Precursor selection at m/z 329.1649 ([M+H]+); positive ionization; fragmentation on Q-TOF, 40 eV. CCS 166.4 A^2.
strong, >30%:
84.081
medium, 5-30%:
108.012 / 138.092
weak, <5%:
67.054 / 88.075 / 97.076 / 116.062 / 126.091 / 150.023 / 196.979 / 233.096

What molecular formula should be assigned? C14H24N4O3S
Formula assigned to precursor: C14H25N4O3S+
Peak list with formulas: 138.092 C8H12NO+, 108.012 C2H6NO2S+, 84.081 C5H10N+
Identify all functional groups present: amide, sulfonamide, piperidine, pyrazole
Inferred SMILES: Cc1cc(C)n(C2CCCN(C(=O)CCNS(C)(=O)=O)C2)n1
